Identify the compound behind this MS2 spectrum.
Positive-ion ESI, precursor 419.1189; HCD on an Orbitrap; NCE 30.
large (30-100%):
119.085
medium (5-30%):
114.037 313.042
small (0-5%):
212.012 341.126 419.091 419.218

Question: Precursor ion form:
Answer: [M+H]+
Question: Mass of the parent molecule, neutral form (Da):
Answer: 418.1133
Question: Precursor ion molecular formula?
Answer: C19H23N4O3S2+
Question: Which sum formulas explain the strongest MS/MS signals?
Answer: 313.042 C11H13N4O3S2+, 119.085 C9H11+
Question: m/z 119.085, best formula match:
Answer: C9H11+
Question: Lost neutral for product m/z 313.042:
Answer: C8H10
Question: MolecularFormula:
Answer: C19H22N4O3S2
Question: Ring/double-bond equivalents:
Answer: 11
Question: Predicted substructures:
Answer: sulfonamide; thioether; benzene ring; pyridine
Question: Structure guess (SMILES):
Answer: Cc1ccc(C)c(Cn2nc3ccc(S(=O)(=O)N4CCSCC4)cn3c2=O)c1
